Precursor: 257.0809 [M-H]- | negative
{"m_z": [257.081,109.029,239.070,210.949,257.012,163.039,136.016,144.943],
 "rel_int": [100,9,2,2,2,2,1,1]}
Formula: C15H14O4
Class: Phenylpropanoids and polyketides / Alpha-methyldeoxybenzoin flavonoids
Name: O-Desmethylangolensin
Smiles: CC(C(=O)c1ccc(O)cc1O)c1ccc(O)cc1
Instrument: Orbitrap ID-X
Collision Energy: 20% (normalized)
